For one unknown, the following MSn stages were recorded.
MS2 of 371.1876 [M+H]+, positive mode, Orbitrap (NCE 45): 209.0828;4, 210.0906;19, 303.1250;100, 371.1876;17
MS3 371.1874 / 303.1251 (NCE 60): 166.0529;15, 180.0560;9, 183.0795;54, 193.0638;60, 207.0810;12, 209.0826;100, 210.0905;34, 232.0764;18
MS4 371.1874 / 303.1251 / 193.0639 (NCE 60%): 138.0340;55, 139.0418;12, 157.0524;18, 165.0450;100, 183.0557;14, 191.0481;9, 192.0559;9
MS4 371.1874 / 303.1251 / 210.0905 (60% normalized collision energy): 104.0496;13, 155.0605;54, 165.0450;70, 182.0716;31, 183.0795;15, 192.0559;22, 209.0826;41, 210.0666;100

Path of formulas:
C23H23N4O+, minus C5H8 gives C18H15N4O+
Formula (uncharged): C23H22N4O
What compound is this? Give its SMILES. Nc1ncnc2c1c(-c1ccc(Oc3ccccc3)cc1)cn2C1CCCC1
